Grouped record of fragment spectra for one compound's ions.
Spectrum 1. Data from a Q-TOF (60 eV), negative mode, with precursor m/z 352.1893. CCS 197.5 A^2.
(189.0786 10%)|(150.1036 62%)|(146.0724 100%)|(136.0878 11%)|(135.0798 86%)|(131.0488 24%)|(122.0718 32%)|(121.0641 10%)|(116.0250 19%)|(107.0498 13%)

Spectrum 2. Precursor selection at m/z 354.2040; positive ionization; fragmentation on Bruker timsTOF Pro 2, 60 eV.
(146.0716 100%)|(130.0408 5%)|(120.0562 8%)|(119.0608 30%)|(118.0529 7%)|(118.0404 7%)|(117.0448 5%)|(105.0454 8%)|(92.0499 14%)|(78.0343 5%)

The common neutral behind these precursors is 353.1966 from 352.1893 as [M-H]-; 353.1967 from 354.2040 as [M+H]+.
Write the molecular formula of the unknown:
C18H23N7O
Formula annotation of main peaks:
from the [M+H]+ precursor, 146.0716 C8H8N3+; 120.0562 C6H6N3+; 119.0608 C7H7N2+; 105.0454 C6H5N2+; 92.0499 C6H6N+
SMILES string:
CCc1nc(C2CCN(C(=O)c3cc(C)nc4c3cnn4C)CC2)n[nH]1
